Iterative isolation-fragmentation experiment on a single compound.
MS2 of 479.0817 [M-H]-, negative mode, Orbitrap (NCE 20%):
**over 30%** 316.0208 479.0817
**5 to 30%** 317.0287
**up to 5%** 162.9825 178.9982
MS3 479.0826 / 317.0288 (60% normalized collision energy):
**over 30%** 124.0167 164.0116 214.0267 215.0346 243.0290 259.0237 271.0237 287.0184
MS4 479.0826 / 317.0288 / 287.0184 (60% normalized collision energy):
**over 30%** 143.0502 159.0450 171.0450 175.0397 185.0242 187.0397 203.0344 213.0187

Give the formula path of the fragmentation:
C21H19O13-, minus C6H10O5 gives C15H9O8-, minus CH2O gives C14H7O7-
Q: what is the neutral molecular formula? C21H20O13. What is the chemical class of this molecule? Flavonoid glycosides. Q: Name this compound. myricetin-3-O-hexoside. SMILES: O=c1c(OC2OC(CO)C(O)C(O)C2O)c(-c2cc(O)c(O)c(O)c2)oc2cc(O)cc(O)c12.
